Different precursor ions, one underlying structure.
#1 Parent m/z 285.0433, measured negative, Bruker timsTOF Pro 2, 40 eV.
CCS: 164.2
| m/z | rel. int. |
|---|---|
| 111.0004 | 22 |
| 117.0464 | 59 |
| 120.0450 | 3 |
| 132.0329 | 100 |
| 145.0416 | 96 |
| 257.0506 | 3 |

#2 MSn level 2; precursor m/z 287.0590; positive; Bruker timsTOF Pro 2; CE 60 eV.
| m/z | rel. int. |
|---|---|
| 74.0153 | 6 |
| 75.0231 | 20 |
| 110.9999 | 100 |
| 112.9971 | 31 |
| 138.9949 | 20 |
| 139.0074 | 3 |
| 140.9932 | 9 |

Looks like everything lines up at 286.0506 from 285.0433 as [M-H]-, 286.0517 from 287.0590 as [M+H]+ neutral.
{"formula": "C15H11ClN2O2", "fragments": "from the [M+H]+ precursor, 138.9949 C7H4ClO+, 110.9999 C6H4Cl+, 75.0231 C6H3+, 74.0153 C6H2+", "name": "4-(4-chlorobenzoyl)-1,2,3,4-tetrahydroquinoxalin-2-one", "smiles": "O=C1CN(C(=O)c2ccc(Cl)cc2)c2ccccc2N1"}
